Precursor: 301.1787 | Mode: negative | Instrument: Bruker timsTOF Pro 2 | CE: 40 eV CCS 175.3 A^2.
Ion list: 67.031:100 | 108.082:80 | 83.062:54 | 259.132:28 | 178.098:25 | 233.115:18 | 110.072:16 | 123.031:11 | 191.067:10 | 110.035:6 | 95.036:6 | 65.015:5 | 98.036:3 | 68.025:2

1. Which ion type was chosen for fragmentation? [M-H]-
2. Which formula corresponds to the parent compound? C15H22N6O
3. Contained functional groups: amide, pyrazole
4. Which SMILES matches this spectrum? c1(C(=O)NCc2ncnn2C(C)C)ccnn1C1CCCC1
